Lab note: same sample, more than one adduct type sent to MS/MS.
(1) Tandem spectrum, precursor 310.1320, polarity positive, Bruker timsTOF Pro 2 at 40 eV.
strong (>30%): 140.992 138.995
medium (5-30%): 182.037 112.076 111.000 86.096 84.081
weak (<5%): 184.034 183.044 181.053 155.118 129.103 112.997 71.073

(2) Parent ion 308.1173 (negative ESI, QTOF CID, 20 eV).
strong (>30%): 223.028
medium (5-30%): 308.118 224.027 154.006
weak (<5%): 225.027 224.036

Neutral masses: 309.1247 from 310.1320 as [M+H]+, 309.1246 from 308.1173 as [M-H]-.
formula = C15H20ClN3O2
fragments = from the [M-H]- precursor, 224.036 C10H9ClN2O2-, 223.028 C10H8ClN2O2-, 154.006 C7H5ClNO-
smiles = C=C(C)CN(C)C(=O)NCCNC(=O)c1ccc(Cl)cc1
